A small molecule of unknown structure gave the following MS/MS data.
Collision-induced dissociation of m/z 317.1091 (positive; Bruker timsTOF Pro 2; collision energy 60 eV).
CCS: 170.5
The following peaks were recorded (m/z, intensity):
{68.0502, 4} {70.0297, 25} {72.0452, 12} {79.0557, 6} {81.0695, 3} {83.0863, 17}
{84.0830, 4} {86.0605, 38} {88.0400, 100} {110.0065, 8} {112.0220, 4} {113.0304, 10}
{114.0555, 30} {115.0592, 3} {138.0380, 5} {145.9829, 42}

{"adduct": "[M+H]+", "formula": "C14H21ClN2O2S", "groups": "urea, morpholine, thiophene, aryl chloride", "smiles": "Cc1csc(Cl)c1NC(=O)N1CCOCC1CC(C)C"}
